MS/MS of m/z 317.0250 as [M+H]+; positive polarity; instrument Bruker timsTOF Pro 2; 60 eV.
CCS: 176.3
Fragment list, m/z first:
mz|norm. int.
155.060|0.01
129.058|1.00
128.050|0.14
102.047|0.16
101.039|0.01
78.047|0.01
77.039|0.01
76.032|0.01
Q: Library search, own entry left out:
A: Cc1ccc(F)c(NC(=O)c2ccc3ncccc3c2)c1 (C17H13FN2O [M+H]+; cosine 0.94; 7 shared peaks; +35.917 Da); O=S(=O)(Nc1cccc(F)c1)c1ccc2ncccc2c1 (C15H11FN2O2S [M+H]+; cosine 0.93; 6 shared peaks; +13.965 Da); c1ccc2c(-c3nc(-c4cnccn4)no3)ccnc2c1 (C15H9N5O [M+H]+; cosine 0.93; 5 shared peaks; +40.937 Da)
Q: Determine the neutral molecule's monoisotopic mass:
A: 316.0170
Q: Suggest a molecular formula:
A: C16H10Cl2N2O
Q: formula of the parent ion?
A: C16H11Cl2N2O+
Q: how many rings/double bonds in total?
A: 12
Q: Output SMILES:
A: c12ccc(C(=O)Nc3cccc(Cl)c3Cl)cc1cccn2
Q: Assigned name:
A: N-(2,3-dichlorophenyl)quinoline-6-carboxamide
